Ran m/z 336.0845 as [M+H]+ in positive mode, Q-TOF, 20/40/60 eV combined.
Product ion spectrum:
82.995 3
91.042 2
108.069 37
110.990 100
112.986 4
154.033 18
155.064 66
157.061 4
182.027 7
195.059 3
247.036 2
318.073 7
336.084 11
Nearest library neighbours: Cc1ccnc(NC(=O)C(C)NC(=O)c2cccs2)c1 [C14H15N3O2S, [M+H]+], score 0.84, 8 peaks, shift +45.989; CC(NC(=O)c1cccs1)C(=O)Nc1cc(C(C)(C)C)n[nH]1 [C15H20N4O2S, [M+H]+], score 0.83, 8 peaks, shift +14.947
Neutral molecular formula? C15H17N3O2S2
Formula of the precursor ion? C15H18N3O2S2+
Which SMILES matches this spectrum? CSCc1ccnc(NC(=O)C(C)NC(=O)c2cccs2)c1
